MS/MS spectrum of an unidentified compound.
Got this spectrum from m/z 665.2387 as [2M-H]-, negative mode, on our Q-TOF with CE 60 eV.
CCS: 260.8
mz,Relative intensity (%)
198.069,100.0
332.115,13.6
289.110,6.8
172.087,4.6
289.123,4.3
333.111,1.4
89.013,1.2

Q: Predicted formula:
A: C18H15N5O2
Q: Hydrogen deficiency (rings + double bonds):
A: 14
Q: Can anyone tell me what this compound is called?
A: 5-(furan-2-yl)-N-[3-(5-methyl-1H-imidazol-2-yl)phenyl]-1H-pyrazole-3-carboxamide
Q: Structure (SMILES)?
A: Cc1cnc(-c2cccc(NC(=O)c3cc(-c4ccco4)[nH]n3)c2)[nH]1
